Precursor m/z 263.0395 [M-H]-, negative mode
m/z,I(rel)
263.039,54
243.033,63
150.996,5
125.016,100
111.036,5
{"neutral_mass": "264.0466", "candidate_formulas": "C13H10ClFN2O (+0.8 ppm), C10H11ClF2N2O2 (-3.5 ppm), C5H8F4N4O4 (-5.3 ppm), C10H10F2O6 (+8.5 ppm), C8H10F2N4O2S (-9.4 ppm); 37 CHNOPSFCl formulas within 10 ppm", "formula": "C13H10ClFN2O", "smiles": "O=C(Cc1cccc(Cl)c1)Nc1ccncc1F", "instrument": "Bruker timsTOF Pro 2", "collision_energy": "20 eV", "ccs": "158.8"}
